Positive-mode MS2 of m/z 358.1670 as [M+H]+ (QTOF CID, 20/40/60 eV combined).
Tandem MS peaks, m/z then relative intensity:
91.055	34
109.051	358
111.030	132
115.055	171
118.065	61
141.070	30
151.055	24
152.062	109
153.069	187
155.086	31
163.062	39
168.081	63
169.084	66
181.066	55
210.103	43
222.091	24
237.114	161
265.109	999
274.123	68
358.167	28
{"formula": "C21H19N5O", "smiles": "CC1=C(C(=O)Nc2ccccc2)C(C=Cc2ccccc2)n2ncnc2N1"}
